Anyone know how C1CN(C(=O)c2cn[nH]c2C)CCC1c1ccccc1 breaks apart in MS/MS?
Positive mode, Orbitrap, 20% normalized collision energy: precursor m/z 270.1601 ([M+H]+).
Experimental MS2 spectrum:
ABUNDANT (over 30%): 270.1602
LESS ABUNDANT (5 to 30%): 162.1277 109.0396
LOW ABUNDANCE (up to 5%): 188.1070
